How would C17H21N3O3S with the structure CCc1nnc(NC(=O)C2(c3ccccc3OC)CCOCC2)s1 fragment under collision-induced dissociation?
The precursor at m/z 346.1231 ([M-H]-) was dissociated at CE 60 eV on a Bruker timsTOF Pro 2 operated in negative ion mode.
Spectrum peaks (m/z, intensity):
169.0775	100
202.0880	97
183.0561	23
199.0875	22
182.0487	19
227.0830	18
169.0410	16
183.0937	13
157.0539	12
158.0598	9
172.0771	7
68.0024	5
CCS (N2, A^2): 183.9
